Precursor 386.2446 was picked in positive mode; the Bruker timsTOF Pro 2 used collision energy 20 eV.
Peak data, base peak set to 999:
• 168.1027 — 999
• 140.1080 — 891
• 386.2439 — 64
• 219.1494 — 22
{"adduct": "[M+H]+", "neutral_mass": "385.2365", "formula": "C22H31N3O3", "smiles": "Cc1ccccc1C(=O)NC1CCN(C(=O)C(C(C)C)N2CCCC2=O)CC1"}
